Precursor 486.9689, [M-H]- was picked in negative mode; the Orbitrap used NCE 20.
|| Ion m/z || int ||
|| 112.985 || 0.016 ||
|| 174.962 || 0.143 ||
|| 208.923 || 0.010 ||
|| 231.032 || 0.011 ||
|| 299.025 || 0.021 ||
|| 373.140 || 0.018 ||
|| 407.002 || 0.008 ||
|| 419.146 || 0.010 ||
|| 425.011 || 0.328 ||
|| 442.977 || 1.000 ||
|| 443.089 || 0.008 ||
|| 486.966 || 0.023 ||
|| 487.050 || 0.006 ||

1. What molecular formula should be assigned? C19H15Cl3N2O5S
2. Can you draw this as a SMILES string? O=C(O)c1cc2c(Cl)c(N3CCN(S(=O)(=O)c4c(Cl)cccc4Cl)CC3)ccc2o1
3. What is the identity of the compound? Vonafexor
